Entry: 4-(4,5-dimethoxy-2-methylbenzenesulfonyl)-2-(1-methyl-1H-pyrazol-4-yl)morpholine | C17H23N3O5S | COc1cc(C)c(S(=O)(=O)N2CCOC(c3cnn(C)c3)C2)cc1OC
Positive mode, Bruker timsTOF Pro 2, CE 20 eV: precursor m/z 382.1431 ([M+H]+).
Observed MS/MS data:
ions <- data.frame(mz = c(83.0602, 109.0763, 136.0870, 150.1029, 151.0759, 166.0975, 167.0702, 167.1058, 199.0430, 215.0377, 258.0802, 300.0897, 382.1428),
  intensity = c(0.06, 0.03, 0.04, 0.20, 0.15, 0.16, 0.06, 1.00, 0.06, 0.21, 0.04, 0.04, 0.69),
  annotation = c("C4H7N2+", "C6H9N2+", "C7H10N3+", "C8H12N3+", "C9H11O2+", "C8H12N3O+", NA, NA, "C9H11O3S+", "C9H11O4S+", "C11H16NO4S+", "C13H18NO5S+", "C17H24N3O5S+"))
CCS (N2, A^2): 191.2
